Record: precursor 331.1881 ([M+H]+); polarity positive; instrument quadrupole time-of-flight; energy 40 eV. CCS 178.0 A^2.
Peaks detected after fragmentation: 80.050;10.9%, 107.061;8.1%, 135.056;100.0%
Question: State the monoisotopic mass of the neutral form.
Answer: 330.1804
Question: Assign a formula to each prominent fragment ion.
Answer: 135.056 C7H7N2O+, 107.061 C6H7N2+, 80.050 C5H6N+
Question: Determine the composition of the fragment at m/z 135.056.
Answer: C7H7N2O+
Question: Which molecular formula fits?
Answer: C16H22N6O2
Question: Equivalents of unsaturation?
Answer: 9
Question: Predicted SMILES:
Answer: CNc1ccc(C(=O)N2CCCC(c3nc(N(C)C)no3)C2)cn1
Question: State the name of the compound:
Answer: 5-{3-[3-(dimethylamino)-1,2,4-oxadiazol-5-yl]piperidine-1-carbonyl}-N-methylpyridin-2-amine
